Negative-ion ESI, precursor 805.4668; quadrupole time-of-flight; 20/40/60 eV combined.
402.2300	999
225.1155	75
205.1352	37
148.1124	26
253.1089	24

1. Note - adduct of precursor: [2M-H]-
2. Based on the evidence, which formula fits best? C24H29N5O
3. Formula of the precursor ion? C48H57N10O2-
4. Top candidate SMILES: CCc1cccc(CC)c1NC(=O)CN1CCCC1c1nc(-c2ccccc2)n[nH]1
